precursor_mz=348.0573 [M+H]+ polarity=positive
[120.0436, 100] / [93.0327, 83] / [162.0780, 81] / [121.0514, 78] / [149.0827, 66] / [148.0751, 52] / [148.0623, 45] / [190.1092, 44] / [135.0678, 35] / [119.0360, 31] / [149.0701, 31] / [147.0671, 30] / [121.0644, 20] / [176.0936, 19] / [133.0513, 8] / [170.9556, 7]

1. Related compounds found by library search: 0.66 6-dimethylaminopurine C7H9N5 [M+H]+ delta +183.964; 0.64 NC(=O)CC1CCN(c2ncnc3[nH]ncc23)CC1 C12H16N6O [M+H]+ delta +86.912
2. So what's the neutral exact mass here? 347.0494
3. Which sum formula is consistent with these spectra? C13H14BrN7
4. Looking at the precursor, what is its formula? C13H15BrN7+
5. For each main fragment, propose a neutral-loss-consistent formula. 162.0780 C7H8N5+; 121.0514 C5H5N4+; 120.0436 C5H4N4+
6. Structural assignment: n1cnc(N(C)Cc2ncc(Br)cn2)c2ncn(CC)c12
7. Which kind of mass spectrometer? Bruker timsTOF Pro 2
8. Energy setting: 60 eV
9. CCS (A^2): 168.9
